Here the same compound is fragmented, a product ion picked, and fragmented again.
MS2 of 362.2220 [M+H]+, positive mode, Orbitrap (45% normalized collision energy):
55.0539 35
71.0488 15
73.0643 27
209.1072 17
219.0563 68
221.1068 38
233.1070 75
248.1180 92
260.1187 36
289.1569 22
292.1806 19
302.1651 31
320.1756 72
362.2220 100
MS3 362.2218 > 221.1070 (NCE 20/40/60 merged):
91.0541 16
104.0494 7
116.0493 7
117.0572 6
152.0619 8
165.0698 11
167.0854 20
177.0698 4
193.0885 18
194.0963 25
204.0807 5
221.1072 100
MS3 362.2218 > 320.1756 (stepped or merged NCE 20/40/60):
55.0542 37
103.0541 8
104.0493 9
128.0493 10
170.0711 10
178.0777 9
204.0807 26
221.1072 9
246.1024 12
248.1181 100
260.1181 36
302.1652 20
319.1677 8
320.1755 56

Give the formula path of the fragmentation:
C23H28N3O+ -(C8H15NO)-> C15H13N2+
C23H28N3O+ -(C3H6)-> C20H22N3O+
Which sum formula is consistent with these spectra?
C23H27N3O
What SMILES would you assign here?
c1(-c2ccccc2)nc(N(CCCCO)C(C)C)cnc1-c1ccccc1
